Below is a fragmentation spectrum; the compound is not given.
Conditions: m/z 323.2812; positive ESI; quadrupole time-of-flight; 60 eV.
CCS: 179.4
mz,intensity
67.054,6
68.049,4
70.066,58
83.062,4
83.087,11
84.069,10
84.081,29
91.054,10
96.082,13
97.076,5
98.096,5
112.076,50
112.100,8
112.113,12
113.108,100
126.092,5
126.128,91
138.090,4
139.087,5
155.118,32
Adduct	[M+H]+
Formula	C18H34N4O
Smiles	CC1CCC(C)N1CCN1CCN(C(=O)CC2(N)CCC2)CC1
